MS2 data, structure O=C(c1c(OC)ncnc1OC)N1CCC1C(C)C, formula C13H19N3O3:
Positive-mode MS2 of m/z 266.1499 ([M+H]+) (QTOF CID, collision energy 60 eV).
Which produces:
strong (>30%): 82.030 107.023 167.047
medium (5-30%): 68.013 80.013 82.064 83.013 95.023 95.033 97.041 100.038 110.048 119.061 120.019 124.027
